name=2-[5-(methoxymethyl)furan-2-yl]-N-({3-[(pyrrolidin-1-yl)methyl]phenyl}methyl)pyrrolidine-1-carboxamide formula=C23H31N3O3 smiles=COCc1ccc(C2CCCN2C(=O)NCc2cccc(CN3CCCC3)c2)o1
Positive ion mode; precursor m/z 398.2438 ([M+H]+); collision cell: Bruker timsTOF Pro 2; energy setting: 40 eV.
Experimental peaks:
strong (>30%): 150.092 217.135
medium (5-30%): 105.070 122.097 146.061 215.119
weak (<5%): 70.066 149.085
